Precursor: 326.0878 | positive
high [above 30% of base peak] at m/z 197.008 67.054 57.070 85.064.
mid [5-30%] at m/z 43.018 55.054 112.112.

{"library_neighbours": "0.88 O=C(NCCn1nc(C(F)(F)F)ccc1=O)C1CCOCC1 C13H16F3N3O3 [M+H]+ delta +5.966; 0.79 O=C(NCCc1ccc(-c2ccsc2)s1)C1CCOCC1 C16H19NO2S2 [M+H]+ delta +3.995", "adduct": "[M+H]+", "formula": "C12H15ClF3N3O2", "smiles": "Cc1c(Cl)c(C(F)(F)F)nn1CC(=O)NCC1CCCO1", "instrument": "Orbitrap ID-X", "collision_energy": "NCE 60%"}
